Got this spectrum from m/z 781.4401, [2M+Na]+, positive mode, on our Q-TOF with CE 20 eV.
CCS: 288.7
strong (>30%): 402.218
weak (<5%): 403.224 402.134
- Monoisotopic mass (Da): 379.2260
- Candidate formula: C23H29N3O2
- What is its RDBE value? 11
